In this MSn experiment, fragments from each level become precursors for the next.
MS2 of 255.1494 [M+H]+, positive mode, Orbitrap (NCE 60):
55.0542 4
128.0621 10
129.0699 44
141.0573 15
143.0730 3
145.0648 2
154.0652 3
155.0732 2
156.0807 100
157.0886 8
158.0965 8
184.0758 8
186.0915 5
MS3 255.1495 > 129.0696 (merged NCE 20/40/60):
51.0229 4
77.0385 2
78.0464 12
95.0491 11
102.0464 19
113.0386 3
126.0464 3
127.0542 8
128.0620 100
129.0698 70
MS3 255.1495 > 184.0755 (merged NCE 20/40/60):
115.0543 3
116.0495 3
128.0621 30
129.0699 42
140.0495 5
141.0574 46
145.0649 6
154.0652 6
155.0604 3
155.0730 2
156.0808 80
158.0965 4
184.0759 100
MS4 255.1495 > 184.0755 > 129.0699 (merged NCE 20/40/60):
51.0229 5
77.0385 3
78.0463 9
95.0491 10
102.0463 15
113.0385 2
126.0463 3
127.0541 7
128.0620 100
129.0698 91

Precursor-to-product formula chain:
C16H19N2O+ -(C4H9N)-> C12H10NO+ -(C2HNO)-> C10H9+
1. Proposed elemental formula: C16H18N2O
2. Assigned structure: Cc1ccc2nc(C)c(C(=O)NCC3CC3)cc2c1
